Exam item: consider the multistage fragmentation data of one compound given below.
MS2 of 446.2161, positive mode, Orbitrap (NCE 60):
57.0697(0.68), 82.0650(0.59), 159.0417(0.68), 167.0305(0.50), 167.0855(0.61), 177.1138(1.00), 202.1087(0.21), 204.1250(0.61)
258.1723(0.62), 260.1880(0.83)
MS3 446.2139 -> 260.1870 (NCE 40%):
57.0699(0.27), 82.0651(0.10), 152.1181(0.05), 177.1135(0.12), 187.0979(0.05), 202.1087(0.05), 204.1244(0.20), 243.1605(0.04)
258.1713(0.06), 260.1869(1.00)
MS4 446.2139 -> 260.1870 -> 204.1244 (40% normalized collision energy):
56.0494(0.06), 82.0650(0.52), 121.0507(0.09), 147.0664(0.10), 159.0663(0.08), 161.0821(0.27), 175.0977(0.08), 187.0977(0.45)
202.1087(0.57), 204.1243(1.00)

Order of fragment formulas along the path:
C23H27F3N5O+ -(C9H5F3O)-> C14H22N5+ -(C4H8)-> C10H14N5+
Which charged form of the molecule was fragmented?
[M+H]+
Based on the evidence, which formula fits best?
C23H26F3N5O
SMILES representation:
c1cc(CC(=O)N2CCC(c3nnc4ccc(C(C)(C)C)nn34)CC2)cc(C(F)(F)F)c1
